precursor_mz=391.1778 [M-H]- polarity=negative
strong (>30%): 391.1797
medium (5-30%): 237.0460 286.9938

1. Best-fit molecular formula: C22H24N4O3
2. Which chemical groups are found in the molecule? amide; methoxy; benzene ring; pyridine; piperidine
3. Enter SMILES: COc1cccc(C(=O)NCC(=O)N2CCC(c3c[nH]c4ncccc34)CC2)c1
4. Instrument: Orbitrap ID-X
5. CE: NCE 20%
